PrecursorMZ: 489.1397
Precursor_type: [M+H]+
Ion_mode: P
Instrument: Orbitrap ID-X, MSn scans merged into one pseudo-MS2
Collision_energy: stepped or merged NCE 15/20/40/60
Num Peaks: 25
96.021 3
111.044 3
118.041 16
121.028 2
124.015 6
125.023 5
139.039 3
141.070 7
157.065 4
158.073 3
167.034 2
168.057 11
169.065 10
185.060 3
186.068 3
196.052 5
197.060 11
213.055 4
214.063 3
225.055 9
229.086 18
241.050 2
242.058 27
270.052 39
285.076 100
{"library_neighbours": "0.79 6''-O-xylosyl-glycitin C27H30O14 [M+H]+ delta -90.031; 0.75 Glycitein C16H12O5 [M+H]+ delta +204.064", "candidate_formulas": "C24H24O11 (+1.2 ppm), C25H20N4O7 (-1.6 ppm), C16H22F2N10O2S2 (-2.6 ppm), C20H22FN8O2PS (+3.3 ppm); 224 CHNOPSFCl formulas within 5 ppm", "formula": "C24H24O11", "np_class": "Shikimates and Phenylpropanoids; Isoflavonoids", "smiles": "COc1cc2c(=O)c(-c3ccc(O)cc3)coc2cc1OC1OC(COC(C)=O)C(O)C(O)C1O", "name": "6''-O-ACETYLGLYCITIN", "main_family": "Fabaceae"}
